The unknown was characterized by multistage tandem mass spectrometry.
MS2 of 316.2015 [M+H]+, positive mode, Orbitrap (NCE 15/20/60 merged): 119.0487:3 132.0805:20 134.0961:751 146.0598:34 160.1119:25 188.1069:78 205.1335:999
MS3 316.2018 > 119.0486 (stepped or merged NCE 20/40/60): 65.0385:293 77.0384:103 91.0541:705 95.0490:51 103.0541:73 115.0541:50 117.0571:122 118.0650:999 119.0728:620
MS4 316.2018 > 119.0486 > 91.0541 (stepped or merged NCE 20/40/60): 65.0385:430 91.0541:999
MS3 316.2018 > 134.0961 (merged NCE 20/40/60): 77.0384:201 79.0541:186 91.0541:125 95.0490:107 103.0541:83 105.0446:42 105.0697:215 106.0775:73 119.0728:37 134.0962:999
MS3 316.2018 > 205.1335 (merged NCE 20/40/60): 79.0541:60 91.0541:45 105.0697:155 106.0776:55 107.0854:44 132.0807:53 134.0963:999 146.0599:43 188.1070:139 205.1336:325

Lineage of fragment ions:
C18H26N3O2+ -(C9H14N2O2)-> C9H12N+
C18H26N3O2+ -(C6H9NO)-> C12H17N2O+
{"formula": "C18H25N3O2", "smiles": "Cc1ccc(N2CCC(NC(=O)NC3CCCC3)C2=O)cc1C", "name": "1-CYCLOPENTYL-3-[1-(3,4-DIMETHYLPHENYL)-2-OXOPYRROLIDIN-3-YL]UREA"}
